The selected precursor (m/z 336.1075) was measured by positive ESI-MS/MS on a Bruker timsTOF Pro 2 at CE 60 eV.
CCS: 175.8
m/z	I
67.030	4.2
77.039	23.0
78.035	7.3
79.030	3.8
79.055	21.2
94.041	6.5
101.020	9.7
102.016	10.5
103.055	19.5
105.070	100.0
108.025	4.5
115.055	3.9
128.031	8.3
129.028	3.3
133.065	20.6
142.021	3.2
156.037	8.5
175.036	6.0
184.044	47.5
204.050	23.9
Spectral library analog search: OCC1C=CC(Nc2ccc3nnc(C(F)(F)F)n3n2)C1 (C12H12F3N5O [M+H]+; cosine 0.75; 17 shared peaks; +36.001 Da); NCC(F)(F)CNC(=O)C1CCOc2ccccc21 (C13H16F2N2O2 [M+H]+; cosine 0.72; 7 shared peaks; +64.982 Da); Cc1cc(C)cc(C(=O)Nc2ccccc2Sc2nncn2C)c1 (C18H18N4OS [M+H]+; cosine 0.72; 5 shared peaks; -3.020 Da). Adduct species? [M+H]+. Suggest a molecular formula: C15H12F3N5O. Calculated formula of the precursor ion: C15H13F3N5O+. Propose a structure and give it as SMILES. FC(F)(F)c1nnc2ccc(NC3CCOc4ccccc43)nn12.
